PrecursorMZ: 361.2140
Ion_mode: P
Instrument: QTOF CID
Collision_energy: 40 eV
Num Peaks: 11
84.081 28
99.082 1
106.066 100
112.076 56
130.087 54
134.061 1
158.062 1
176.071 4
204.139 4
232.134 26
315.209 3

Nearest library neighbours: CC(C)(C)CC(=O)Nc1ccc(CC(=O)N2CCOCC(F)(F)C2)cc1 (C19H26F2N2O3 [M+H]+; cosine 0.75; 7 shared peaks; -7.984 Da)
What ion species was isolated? [M+H]+
Which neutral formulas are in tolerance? C17H32N2O4S (-4.3 ppm), C20H28N2O4 (+5.0 ppm), C18H30F2N2OS (+5.6 ppm); 43 CHNOPSFCl formulas within 10 ppm
Neutral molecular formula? C20H28N2O4
Which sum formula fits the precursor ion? C20H29N2O4+
Interpreted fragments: 130.087 C6H12NO2+, 112.076 C6H10NO+, 106.066 C7H8N+
Canonical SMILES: CC(C)(C)CC(=O)Nc1ccc(CC(=O)N2CCCC(C(=O)O)C2)cc1
